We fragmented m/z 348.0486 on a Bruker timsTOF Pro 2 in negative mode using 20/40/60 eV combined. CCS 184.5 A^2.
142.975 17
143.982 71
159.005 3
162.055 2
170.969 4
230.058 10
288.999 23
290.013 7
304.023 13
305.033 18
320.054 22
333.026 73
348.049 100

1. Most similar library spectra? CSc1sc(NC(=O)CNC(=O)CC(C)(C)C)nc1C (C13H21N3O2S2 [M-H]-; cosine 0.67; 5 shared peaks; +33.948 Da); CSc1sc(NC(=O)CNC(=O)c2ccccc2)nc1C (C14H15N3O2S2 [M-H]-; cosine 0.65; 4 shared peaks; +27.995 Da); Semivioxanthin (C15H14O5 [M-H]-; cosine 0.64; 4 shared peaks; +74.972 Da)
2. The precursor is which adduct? [M-H]-
3. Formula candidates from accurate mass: C23H11NOS (-0.7 ppm), C15H15N3O3S2 (+1.1 ppm), C9H17FNO10P (-4.4 ppm), C15H8ClN9 (-9.3 ppm); 106 CHNOPSFCl formulas within 10 ppm
4. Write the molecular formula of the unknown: C15H15N3O3S2
5. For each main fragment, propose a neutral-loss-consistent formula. 333.026 C14H11N3O3S2-, 320.054 C14H14N3O2S2-, 143.982 C4H4N2S2-
6. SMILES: CSc1sc(NC(=O)c2cccc3c2OC(C)C(=O)N3)nc1C
